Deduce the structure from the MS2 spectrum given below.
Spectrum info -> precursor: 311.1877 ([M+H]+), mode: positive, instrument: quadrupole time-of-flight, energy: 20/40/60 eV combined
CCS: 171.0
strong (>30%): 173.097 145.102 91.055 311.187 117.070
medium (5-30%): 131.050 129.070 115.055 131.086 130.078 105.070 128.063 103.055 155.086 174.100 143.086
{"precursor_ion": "C18H23N4O+", "fragments": "173.097 C12H13O+, 145.102 C11H13+, 131.050 C9H7O+, 117.070 C9H9+, 91.055 C7H7+", "formula": "C18H22N4O", "smiles": "c1ccccc1CCC1(C(=O)N2CCC(c3nnc[nH]3)C2)CC1", "name": "3-{1-[1-(2-phenylethyl)cyclopropanecarbonyl]pyrrolidin-3-yl}-4H-1,2,4-triazole"}
